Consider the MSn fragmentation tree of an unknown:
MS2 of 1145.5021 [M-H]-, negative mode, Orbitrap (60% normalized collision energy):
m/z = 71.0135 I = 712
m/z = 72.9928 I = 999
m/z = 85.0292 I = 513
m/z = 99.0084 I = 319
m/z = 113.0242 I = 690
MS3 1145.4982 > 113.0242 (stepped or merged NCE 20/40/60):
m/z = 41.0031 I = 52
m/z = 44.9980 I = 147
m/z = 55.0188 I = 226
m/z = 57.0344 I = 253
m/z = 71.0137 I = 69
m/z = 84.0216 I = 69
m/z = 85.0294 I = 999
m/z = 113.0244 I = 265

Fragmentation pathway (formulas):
C54H81O26- -(C49H76O23)-> C5H5O3-
{"formula": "C54H82O26", "smiles": "CC1OC(OC2C(OC3C(OC4C(OC5CCC6(C)C(CCC7(C)C6CC=C6C8CC(C)(C(=O)O)CCC8(C)CCC67C)C5(C)CO)OC(C(=O)O)C(O)C4O)OC(C(=O)O)C(O)C3O)OC(C(=O)O)C(O)C2O)C(O)C(O)C1O"}
